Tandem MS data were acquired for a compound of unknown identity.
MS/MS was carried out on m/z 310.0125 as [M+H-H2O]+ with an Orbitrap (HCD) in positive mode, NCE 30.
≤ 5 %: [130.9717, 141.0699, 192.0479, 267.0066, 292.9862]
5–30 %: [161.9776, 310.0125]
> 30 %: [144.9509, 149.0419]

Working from [M+H-H2O]+: M = 310.0125 + 17.0033 = 327.0158 Da.
Formula: C14H14ClNO2S2, +1.0 ppm, RDBE 8 (one of 45 candidates at 5 ppm).
Product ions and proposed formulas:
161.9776 C5H5ClNOS+, loss of C9H8S
149.0419 C9H9S+, loss of C5H4ClNOS
144.9509 C5H2ClOS+, loss of C9H11NS
For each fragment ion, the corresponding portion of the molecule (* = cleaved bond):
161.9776 *NC(=O)c1ccc(Cl)s1
149.0419 *CC1(*)CCCc2sccc21
144.9509 *C(=O)c1ccc(Cl)s1
Pretty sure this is O=C(NCC1(O)CCCc2sccc21)c1ccc(Cl)s1 - formula checks out as C14H14ClNO2S2.
